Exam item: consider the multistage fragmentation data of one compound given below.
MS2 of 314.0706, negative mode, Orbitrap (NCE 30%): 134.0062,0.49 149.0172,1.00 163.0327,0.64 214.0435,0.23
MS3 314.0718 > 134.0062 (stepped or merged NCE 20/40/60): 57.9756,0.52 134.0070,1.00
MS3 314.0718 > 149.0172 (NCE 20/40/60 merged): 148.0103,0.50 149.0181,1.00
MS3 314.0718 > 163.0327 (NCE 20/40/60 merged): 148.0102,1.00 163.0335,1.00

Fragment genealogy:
C14H12N5O2S- -(C7H8N4O2)-> C7H4NS-
C14H12N5O2S- -(C7H7N3O2)-> C7H5N2S-
C14H12N5O2S- -(C6H5N3O2)-> C8H7N2S-
- In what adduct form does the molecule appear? [M-H]-
- Assigned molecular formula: C14H13N5O2S
- Structure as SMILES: O=C(O)c1cn(C2CCN(c3nc4ccccc4s3)C2)nn1
